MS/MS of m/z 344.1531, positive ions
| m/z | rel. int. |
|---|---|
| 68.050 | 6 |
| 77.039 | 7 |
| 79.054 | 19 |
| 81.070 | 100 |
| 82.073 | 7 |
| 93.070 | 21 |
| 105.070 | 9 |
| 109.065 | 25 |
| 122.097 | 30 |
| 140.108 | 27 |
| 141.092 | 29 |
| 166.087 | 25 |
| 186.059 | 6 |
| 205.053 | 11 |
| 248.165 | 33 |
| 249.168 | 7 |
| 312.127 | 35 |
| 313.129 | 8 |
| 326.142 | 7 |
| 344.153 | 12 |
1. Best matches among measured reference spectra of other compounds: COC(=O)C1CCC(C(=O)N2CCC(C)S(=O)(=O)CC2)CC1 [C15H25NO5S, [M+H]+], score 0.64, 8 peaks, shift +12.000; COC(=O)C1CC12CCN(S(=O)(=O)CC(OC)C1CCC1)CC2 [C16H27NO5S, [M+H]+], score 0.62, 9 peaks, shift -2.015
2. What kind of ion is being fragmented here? [M+H]+
3. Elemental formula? C16H25NO5S
4. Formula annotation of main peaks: 312.127 C15H22NO4S+, 141.092 C8H13O2+, 140.108 C8H14NO+, 122.097 C8H12N+, 81.070 C6H9+
5. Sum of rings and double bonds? 5
6. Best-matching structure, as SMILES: COC(=O)C1CCCCC1S(=O)(=O)N1CC2CC3CC2C1C3O
7. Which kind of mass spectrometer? Bruker timsTOF Pro 2
8. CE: stepped 20/40/60 eV
9. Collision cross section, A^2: 171.9
